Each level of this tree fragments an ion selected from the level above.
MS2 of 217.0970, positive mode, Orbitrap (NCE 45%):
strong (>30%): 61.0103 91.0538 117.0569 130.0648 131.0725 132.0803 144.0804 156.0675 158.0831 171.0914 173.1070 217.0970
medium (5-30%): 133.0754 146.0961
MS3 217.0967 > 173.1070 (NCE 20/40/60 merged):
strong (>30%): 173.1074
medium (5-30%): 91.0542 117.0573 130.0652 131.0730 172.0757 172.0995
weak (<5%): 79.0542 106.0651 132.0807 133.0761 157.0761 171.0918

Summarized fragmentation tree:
C12H13N2O2+ -(CO2)-> C11H13N2+
{"adduct": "[M+H]+", "formula": "C12H12N2O2", "smiles": "CCc1[nH]c(-c2ccccc2)nc1C(=O)O"}
